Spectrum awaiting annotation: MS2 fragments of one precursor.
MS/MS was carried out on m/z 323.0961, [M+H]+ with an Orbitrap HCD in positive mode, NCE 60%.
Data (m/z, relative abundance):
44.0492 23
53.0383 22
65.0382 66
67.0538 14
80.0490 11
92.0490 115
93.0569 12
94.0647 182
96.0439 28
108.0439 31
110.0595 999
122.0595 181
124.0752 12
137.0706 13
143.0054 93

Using [M+H]+, the arithmetic 323.0961 - 1.0073 gives 322.0888 Da for M.
Within 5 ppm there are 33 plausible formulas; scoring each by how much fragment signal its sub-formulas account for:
C11H13F3N4O4 -0.2 ppm, 100%
C16H16ClFN2O2 +1.2 ppm, 100%
C9H18N6O3S2 +2.0 ppm, 100%
Explained-intensity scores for C16H16ClFN2O2 and C11H13F3N4O4 are indistinguishable; the molecular formula is C16H16ClFN2O2 (+1.2 ppm, RDBE 9).
Fragment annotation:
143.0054 C7H5ClF+, loss of C9H12N2O2
122.0595 C7H8NO+, loss of C9H9ClFNO
110.0595 C6H8NO+, loss of C10H9ClFNO
94.0647 C6H8N+, loss of C10H9ClFNO2
92.0490 C6H6N+, loss of C10H11ClFNO2
These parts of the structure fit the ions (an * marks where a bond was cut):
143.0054 *Cc1c(F)cccc1Cl
122.0595 *Cc1cccnc1OC
110.0595 *c1cccnc1OC
94.0647 *Cc1cccnc1*
The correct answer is 2-(2-CHLORO-6-FLUOROPHENYL)-N-[(2-METHOXYPYRIDIN-3-YL)METHYL]-N-METHYLACETAMIDE, C16H16ClFN2O2, SMILES COc1ncccc1CN(C)C(=O)Cc1c(F)cccc1Cl.
